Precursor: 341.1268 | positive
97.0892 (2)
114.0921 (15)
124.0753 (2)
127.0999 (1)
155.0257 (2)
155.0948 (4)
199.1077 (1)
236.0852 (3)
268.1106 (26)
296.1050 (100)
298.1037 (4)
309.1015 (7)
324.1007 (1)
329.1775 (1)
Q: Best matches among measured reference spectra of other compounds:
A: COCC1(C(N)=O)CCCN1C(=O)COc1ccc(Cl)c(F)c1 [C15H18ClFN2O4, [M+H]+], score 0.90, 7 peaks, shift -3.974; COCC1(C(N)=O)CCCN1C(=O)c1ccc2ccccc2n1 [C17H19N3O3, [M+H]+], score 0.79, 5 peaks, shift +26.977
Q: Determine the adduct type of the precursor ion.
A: [M+H]+
Q: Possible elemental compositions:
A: C16H21ClN2O4 (+1.6 ppm), C10H21F4N2O4P (+5.9 ppm), C9H17F5N4O4 (+7.4 ppm), C17H24O3S2 (+8.3 ppm), C20H21O3P (-9.7 ppm); 70 CHNOPSFCl formulas within 10 ppm
Q: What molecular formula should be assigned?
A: C16H21ClN2O4
Q: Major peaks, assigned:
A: 296.1050 C15H19ClNO3+; 268.1106 C14H19ClNO2+; 114.0921 C6H12NO+
Q: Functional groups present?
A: amide; methoxy; benzene ring; pyrrolidine; aryl chloride
Q: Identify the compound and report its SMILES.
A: COCC1(C(N)=O)CCCN1C(=O)COc1ccc(Cl)cc1C
Q: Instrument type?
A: Bruker timsTOF Pro 2
Q: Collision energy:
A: 20 eV
Q: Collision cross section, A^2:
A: 247.3
